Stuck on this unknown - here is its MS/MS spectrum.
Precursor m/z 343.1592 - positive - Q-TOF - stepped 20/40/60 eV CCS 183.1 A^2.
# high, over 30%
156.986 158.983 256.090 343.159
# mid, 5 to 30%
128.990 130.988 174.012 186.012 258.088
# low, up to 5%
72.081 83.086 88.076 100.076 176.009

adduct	[M+H]+
neutral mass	342.1510
precursor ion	C17H25ClFN2O2+
fragments	256.090 C13H16ClFNO+, 186.012 C8H6ClFNO+, 174.012 C7H6ClFNO+, 156.986 C7H3ClFO+, 128.990 C6H3ClF+, 88.076 C4H10NO+, 83.086 C6H11+, 72.081 C4H10N+
neutral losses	C4H9NO (morpholine) to 256.090
diagnostic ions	100.076 = methylene-morpholinium
formula	C17H24ClFN2O2
rdbe	6
groups	amide; tertiary amine; benzene ring; morpholine; aryl fluoride; aryl chloride
smiles	N(CC(CC(C)C)N1CCOCC1)C(=O)c1cc(Cl)ccc1F
